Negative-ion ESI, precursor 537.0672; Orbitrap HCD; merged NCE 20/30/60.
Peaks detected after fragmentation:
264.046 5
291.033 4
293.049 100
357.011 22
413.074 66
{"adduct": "[M-H]-", "neutral_mass": "538.0746", "formula": "C21H23N4O7PS2", "class": "Benzodiazines", "smiles": "CC(C)(C)S(=O)(=O)c1cc2c(Nc3ccc4scnc4c3)ncnc2cc1OCCOP(=O)(O)O"}
